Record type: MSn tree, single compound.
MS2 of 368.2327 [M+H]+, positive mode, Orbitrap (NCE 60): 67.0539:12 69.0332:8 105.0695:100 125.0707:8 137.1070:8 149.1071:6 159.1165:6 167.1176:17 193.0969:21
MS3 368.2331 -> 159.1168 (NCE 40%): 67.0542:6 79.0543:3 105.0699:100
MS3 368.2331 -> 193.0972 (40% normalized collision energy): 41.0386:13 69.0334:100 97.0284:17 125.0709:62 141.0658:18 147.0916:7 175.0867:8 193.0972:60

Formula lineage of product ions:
C22H30N3O2+ -(C10H15N3O2)-> C12H15+
C22H30N3O2+ -(C12H17N)-> C10H13N2O2+
1. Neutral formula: C22H29N3O2
2. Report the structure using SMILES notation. C1(NC(=O)C2CCOC2c2nccn2CC)(c2cccc(C)c2)CCCC1
